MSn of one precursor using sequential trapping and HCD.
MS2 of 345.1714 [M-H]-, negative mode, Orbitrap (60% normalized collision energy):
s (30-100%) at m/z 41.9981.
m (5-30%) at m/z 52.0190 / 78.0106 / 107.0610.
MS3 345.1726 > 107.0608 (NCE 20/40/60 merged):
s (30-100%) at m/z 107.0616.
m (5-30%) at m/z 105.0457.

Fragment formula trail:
C21H21N4O- -(C15H14N2O)-> C6H7N2-
Q: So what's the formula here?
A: C21H22N4O
Q: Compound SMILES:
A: Cc1ccc(CC(NC(=O)c2n[nH]c3c2CCC3)c2ccccn2)cc1
